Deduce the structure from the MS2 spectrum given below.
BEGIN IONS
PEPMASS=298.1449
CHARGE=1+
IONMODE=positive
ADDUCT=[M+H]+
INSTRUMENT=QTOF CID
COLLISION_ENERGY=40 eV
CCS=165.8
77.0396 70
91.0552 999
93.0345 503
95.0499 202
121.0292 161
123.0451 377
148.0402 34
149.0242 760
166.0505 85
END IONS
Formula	C18H19NO3
Groups	amide; benzene ring
Smiles	CC(CCc1ccccc1)NC(=O)c1ccc2c(c1)OCO2
